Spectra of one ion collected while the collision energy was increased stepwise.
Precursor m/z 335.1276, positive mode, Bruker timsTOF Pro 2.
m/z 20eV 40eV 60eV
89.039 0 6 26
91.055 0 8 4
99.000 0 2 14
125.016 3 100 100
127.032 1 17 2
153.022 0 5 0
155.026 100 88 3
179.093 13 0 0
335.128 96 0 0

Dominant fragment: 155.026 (C8H8ClO+) at low energy, 125.016 (C7H6Cl+) at high energy.
adduct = [M+H]+
formula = C16H19ClN4O2
smiles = COc1ccc(Cl)cc1CN1CCN(C(=O)c2cc[nH]n2)CC1
name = 1-[(5-chloro-2-methoxyphenyl)methyl]-4-(1H-pyrazole-3-carbonyl)piperazine
